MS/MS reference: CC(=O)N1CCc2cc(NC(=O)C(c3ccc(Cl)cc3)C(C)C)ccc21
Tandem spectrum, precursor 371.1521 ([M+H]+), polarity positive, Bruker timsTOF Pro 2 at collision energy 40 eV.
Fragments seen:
mz,intensity,formula
371.153,13,C21H24ClN2O2+
329.142,10,C19H22ClN2O+
328.099,9,C18H17ClN2O2+
286.088,16,
285.081,6,C16H14ClN2O+
284.085,4,C17H15ClNO+
242.074,5,C15H13ClN+
177.103,46,C10H13N2O+
176.095,13,C10H12N2O+
175.088,4,
167.063,26,C10H12Cl+
139.032,8,
135.093,39,
134.085,23,C8H10N2+
133.077,14,C8H9N2+
125.016,100,C7H6Cl+
